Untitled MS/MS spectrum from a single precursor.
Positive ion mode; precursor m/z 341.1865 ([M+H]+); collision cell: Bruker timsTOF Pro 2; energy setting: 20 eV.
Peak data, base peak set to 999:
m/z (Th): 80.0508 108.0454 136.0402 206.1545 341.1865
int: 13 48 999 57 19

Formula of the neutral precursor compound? C20H24N2O3
Structure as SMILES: COc1ccc(C2CCCCCN2C(=O)Cn2ccccc2=O)cc1
